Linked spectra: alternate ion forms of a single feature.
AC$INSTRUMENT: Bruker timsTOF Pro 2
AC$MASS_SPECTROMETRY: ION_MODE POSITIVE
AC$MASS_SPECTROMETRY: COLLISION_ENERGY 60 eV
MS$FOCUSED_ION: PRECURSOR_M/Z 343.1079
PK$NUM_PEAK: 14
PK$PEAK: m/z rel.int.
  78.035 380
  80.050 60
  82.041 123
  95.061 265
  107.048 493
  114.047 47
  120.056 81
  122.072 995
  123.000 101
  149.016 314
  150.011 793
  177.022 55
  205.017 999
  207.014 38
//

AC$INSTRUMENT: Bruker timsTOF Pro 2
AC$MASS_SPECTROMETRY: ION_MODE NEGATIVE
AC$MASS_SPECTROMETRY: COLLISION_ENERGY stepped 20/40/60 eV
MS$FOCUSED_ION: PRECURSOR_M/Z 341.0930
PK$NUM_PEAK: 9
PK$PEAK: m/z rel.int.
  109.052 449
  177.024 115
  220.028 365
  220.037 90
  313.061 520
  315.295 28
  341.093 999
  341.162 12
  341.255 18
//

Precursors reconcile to 342.1006 from 343.1079 as [M+H]+; 342.1003 from 341.0930 as [M-H]-.
Q: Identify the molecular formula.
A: C16H15ClN6O
Q: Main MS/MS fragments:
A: from the [M-H]- precursor, 313.061 C14H10ClN6O-; 220.028 C10H7ClN3O-; 177.024 C9H6ClN2-; 109.052 C4H5N4-
Q: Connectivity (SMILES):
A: O=C(NC1(c2nnc[nH]2)CCC1)c1cc(-c2ccccc2Cl)[nH]n1
